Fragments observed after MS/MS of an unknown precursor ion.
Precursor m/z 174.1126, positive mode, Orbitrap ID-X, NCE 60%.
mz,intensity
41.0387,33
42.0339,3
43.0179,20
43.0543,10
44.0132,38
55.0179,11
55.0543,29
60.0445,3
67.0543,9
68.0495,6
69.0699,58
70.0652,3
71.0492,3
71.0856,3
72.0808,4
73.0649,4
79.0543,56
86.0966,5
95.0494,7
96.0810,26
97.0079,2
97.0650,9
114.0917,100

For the [M+H]+ case the neutral comes to 174.1126 - 1.0073 = 173.1053 Da.
Tolerance 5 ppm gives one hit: C8H15NO3, mass error +0.8 ppm, RDBE 2.
Fragment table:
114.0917 C6H12NO+, loss of acetic acid (C2H4O2)
96.0810 C6H10N+, loss of C2H6O3
79.0543 C6H7+, loss of C2H9NO3
69.0699 C5H9+, loss of C3H7NO3
55.0543 C4H7+, loss of C4H9NO3
55.0179 C3H3O+, loss of C5H13NO2
44.0132 CH2NO+, loss of C7H14O2
43.0179 C2H3O+, loss of C6H13NO2
41.0387 C3H5+, loss of C5H11NO3
The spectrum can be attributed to 6-Acetamidohexanoic acid, C8H15NO3, CC(=O)NCCCCCC(=O)O.
Which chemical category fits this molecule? Fatty Acyls / Fatty acids and conjugates
